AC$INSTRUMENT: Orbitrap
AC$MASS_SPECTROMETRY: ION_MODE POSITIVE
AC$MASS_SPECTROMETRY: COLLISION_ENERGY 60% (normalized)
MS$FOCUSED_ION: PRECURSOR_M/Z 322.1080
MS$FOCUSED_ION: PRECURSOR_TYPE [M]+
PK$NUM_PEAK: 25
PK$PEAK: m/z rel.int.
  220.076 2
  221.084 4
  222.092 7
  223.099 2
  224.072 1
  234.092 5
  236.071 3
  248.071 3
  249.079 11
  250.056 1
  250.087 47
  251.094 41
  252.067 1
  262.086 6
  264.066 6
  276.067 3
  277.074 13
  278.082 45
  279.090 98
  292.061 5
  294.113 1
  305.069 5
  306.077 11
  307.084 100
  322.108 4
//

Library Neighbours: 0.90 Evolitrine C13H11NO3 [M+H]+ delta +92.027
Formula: C19H16NO4+
Fragments: 307.084 C18H13NO4+; 306.077 C18H12NO4+; 279.090 C17H13NO3+; 278.082 C17H12NO3+; 277.074 C17H11NO3+; 251.094 C16H13NO2+; 250.087 C16H12NO2+; 249.079 C16H11NO2+
Class: Alkaloids and derivatives / Protoberberine alkaloids and derivatives
Np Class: Alkaloids > Tyrosine alkaloids > Protoberberine alkaloids
Smiles: COc1cc2c(cc1O)CC[n+]1cc3c4c(ccc3cc1-2)OCO4
Name: Groenlandicine
Main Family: Ranunculaceae
